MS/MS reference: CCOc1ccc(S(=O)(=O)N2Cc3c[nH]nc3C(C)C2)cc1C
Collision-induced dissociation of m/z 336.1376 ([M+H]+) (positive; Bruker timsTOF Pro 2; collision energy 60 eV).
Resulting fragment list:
91.0552 <1.00> C7H7+ / 109.0772 <0.45> C6H9N2+ / 77.0399 <0.40> C6H5+ / 123.0450 <0.29> /
106.0422 <0.27> / 79.0551 <0.21> C6H7+ / 115.0554 <0.18> C9H7+ / 105.0709 <0.18> C8H9+
CCS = 189.2
